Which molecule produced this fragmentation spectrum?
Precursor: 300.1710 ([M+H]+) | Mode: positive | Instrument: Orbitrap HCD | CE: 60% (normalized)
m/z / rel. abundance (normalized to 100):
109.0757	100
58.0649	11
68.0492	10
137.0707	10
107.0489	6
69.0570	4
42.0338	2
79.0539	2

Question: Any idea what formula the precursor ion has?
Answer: C17H22N3O2+
Question: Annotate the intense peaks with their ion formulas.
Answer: 109.0757 C6H9N2+, 68.0492 C4H6N+, 58.0649 C3H8N+
Question: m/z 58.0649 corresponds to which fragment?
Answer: C3H8N+
Question: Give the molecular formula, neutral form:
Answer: C17H21N3O2
Question: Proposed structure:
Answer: Cc1n[nH]c(C)c1CC(=O)N1Cc2ccccc2OC(C)C1
